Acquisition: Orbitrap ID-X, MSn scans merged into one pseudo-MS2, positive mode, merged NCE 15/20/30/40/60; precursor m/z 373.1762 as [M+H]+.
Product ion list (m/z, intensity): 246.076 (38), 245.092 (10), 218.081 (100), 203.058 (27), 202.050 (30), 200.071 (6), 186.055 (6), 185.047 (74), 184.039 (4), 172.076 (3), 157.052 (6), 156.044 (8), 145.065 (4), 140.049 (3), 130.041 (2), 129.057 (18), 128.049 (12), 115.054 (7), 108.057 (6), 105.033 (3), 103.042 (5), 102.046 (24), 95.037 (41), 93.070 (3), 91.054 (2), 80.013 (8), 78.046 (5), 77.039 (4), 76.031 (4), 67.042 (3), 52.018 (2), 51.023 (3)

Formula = C20H24N2O5
Smiles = COc1cccc(Oc2ccc(C(=O)NC3(CCO)CCOCC3)nc2)c1
